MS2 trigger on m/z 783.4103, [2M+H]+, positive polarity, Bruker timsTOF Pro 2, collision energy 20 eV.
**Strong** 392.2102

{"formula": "C22H25N5O2", "precursor_ion": "C44H51N10O4+"}
